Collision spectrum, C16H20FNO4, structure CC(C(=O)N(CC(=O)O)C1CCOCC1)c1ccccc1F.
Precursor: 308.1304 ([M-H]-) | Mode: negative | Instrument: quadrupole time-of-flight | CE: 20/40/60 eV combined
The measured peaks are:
strong (>30%): 158.082
medium (5-30%): 160.077 244.134 308.130
weak (<5%): 95.030 264.140
